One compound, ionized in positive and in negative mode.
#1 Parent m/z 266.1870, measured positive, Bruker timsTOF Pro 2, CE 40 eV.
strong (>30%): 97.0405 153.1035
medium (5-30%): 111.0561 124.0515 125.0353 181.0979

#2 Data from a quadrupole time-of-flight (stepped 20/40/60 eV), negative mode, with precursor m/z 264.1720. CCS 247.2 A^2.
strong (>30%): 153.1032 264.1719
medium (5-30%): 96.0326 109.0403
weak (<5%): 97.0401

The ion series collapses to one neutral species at 265.1797 from 266.1870 as [M+H]+, 265.1793 from 264.1720 as [M-H]-.
1. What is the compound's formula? C14H23N3O2
2. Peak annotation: from the [M-H]- precursor, 153.1032 C8H13N2O-, 109.0403 C5H5N2O-, 97.0401 C4H5N2O-, 96.0326 C4H4N2O-
3. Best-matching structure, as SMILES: CC(C)Cn1[nH]c(CC(=O)NC2CCCC2)cc1=O
